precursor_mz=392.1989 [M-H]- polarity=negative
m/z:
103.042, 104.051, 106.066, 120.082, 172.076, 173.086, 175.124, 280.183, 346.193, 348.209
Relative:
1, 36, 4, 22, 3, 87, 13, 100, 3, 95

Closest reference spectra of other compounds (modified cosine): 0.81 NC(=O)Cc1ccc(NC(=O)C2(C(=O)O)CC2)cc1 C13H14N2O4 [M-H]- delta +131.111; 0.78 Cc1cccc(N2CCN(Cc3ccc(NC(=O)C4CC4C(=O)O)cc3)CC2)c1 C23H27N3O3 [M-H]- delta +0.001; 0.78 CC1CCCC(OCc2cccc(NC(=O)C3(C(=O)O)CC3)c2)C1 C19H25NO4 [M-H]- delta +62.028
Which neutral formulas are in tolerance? C14H29FN7O3P (+2.1 ppm), C23H27N3O3 (+2.4 ppm), C15H31F4N3O2S (-2.9 ppm), C13H28ClF4N7 (+7.9 ppm), C17H32FN3O4S (-9.1 ppm); 61 CHNOPSFCl formulas within 10 ppm
Give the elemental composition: C23H27N3O3
Peak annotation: 348.209 C22H26N3O-; 280.183 C18H22N3-; 173.086 C11H11NO-; 120.082 C8H10N-; 104.051 C7H6N-
RDBE: 12
Which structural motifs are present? carboxylic acid, amide, tertiary amine, aniline nitrogen, benzene ring, piperazine
Best-matching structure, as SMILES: Cc1cccc(N2CCN(Cc3ccc(NC(=O)C4(C(=O)O)CC4)cc3)CC2)c1
Molecule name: 1-[(4-{[4-(3-methylphenyl)piperazin-1-yl]methyl}phenyl)carbamoyl]cyclopropane-1-carboxylic acid
Which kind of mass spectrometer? Bruker timsTOF Pro 2
Collision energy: 40 eV
CCS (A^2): 218.4
